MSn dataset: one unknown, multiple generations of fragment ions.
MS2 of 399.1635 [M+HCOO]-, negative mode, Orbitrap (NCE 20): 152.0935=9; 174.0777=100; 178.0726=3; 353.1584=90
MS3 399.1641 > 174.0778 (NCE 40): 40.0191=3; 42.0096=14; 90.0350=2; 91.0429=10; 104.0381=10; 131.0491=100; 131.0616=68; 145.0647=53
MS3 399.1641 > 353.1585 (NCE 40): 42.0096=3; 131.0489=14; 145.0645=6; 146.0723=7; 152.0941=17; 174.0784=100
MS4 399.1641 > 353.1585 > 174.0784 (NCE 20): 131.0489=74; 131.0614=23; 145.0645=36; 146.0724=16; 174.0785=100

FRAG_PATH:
C16H19N10O3- -(C8H11N5O3)-> C8H8N5-
C16H19N10O3- -(CH2O2)-> C15H17N10O- -(C7H9N5O)-> C8H8N5-
1. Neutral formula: C15H18N10O
2. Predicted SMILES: Cc1nnnn1-c1cccc(NC(=O)NC2CCc3nnnn3CC2)c1
